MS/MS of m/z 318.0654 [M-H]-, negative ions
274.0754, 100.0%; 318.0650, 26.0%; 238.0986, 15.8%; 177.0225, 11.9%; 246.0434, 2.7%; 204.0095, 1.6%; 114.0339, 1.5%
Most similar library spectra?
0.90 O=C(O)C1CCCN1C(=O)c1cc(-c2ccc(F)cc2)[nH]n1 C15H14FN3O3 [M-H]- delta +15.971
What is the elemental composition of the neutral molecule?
C15H14ClN3O3
Suggested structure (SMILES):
O=C(O)C1CCCN1C(=O)c1cc(-c2ccccc2Cl)[nH]n1
Instrument:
Bruker timsTOF Pro 2
Energy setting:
stepped 20/40/60 eV
Collision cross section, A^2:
174.6
